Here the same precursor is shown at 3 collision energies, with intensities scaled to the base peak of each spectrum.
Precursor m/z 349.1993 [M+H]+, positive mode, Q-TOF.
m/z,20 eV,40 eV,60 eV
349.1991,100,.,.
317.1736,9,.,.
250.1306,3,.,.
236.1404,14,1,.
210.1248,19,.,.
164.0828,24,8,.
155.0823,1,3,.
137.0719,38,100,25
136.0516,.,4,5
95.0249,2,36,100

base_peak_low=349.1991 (C16H25N6O3+); base_peak_high=95.0249 (C4H3N2O+)
fragments	236.1404 C12H18N3O2+, 210.1248 C10H16N3O2+, 164.0828 C8H10N3O+, 137.0719 C7H9N2O+, 95.0249 C4H3N2O+
formula	C16H24N6O3
smiles	CCn1c(C2CC(OC)CN2C(=O)c2cn(C(C)C)cn2)n[nH]c1=O
